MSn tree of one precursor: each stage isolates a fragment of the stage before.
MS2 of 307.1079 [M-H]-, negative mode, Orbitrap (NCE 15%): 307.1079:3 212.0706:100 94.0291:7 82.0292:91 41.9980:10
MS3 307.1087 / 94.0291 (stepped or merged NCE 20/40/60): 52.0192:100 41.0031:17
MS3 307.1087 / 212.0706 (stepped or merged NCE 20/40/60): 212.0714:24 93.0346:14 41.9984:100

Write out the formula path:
C18H15N2O3-, minus C13H11NO2 gives C5H4NO-
C18H15N2O3-, minus C5H5NO gives C13H10NO2-
1. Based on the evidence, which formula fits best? C18H16N2O3
2. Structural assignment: Cc1oncc1CNC(=O)c1ccc(Oc2ccccc2)cc1
3. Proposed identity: N-((5-methylisoxazol-4-yl)methyl)-4-phenoxybenzamide
